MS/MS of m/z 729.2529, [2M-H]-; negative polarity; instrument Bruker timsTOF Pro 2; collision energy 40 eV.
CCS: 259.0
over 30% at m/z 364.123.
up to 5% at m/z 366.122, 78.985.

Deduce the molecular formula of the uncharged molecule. C18H23NO5S. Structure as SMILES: CS(=O)(=O)Cc1ccc(C(=O)N2C(C(=O)O)CC3CCCCC32)cc1.
